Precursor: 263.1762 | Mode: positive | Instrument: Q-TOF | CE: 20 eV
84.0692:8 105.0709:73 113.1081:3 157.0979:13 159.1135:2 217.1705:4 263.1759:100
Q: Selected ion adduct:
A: [M+H]+
Q: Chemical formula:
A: C15H22N2O2
Q: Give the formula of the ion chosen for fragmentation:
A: C15H23N2O2+
Q: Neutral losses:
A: CH2O2 (formic acid (or H2O + CO)) to 217.1705
Q: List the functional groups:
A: carboxylic acid, tertiary amine, benzene ring, piperazine
Q: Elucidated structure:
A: Cc1ccccc1CN1CCN(C(C)C(=O)O)CC1
